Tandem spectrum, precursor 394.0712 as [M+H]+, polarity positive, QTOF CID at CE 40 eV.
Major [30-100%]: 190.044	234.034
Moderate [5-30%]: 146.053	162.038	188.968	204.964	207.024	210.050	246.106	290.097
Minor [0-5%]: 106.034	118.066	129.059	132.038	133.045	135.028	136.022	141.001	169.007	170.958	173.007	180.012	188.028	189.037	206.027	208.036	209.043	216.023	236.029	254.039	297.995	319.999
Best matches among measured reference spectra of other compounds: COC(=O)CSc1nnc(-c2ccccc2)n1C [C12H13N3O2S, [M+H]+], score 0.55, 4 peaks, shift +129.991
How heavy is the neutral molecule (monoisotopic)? 393.0629
Formula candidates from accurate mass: C16H21ClFNO3S2 (+1.0 ppm), C14H17F2N3O4S2 (+2.7 ppm), C13H19N3O7S2 (-6.4 ppm), C11H18ClF6NO3S (+10.0 ppm); 183 CHNOPSFCl formulas within 10 ppm
Elemental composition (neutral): C14H17F2N3O4S2
Can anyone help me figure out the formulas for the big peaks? 319.999 C10H8F2N3O3S2+, 204.964 C6H5O4S2+, 146.053 C5H6F2N3+
Structure, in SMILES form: Cc1cc(S(=O)(=O)Nc2cn(CC(C)C)nc2C(F)F)sc1C(=O)O
